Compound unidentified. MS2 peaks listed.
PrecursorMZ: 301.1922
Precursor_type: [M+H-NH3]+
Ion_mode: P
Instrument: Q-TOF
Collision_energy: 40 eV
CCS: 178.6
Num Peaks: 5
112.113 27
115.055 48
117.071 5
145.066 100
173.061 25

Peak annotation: 173.061 C11H9O2+, 145.066 C10H9O+, 117.071 C9H9+, 115.055 C9H7+, 112.113 C7H14N+
Q: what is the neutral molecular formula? C18H27N3O2
Unsaturation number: 7
functional_groups: amide; methoxy; primary amine; secondary amine; benzene ring; piperidine
Propose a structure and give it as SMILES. COc1cccc2c1CCC2(N)C(=O)NCCC1CCNCC1
